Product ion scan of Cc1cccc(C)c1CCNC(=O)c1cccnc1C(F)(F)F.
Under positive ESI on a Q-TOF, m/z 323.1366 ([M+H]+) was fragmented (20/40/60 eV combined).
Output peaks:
strong, 30-100%: 133.102
medium, 5-30%: 105.070,131.086,323.137,91.055,117.070,115.055,146.022,174.017
weak, 0-5%: 118.078,217.059,79.055
Ion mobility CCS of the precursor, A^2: 167.2
